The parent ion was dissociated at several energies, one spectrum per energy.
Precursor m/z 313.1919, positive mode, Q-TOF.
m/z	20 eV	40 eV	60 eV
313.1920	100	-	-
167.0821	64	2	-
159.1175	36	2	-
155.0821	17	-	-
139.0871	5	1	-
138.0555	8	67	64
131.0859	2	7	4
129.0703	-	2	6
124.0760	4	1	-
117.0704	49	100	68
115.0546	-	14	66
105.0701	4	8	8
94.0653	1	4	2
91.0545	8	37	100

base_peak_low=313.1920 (C19H25N2O2+); base_peak_high=91.0545 (C7H7+)
{"adduct": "[M+H]+", "fragments": "167.0821 C8H11N2O2+, 159.1175 C12H15+, 155.0821 C7H11N2O2+, 138.0555 C7H8NO2+, 117.0704 C9H9+, 115.0546 C9H7+, 91.0545 C7H7+", "formula": "C19H24N2O2", "smiles": "CC(C)c1cc(C(=O)N2CCC(c3ccccc3)CC2C)no1"}
